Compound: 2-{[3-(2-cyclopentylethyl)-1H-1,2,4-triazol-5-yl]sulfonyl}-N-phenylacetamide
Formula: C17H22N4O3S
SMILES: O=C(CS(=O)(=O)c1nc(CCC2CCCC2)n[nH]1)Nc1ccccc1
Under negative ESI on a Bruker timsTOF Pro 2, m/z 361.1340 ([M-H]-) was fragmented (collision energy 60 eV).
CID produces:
63.9635 3 O2S-
66.0105 100 C2N3-
78.9859 14 CH3O2S-
105.0346 5 C7H5O-
108.0551 3 C5H6N3-
117.0456 15 C7H5N2-
159.0104 19
164.1174 4 C9H14N3-
172.0753 3
188.1190 25
242.0975 46 C10H16N3O2S-
255.1631 5
Collision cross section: 188.5
